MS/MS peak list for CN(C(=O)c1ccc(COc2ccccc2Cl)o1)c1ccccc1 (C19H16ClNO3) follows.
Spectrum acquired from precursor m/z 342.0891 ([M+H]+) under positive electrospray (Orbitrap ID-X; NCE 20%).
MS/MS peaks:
Major [>30%]: 186.091 [C12H12NO+] / 214.086 [C13H12NO2+] / 215.094 [C13H13NO2+]
Moderate [5-30%]: 196.076 [C13H10NO+] / 342.089 [C19H17ClNO3+]
Minor [<5%]: 81.033 [C5H5O+]
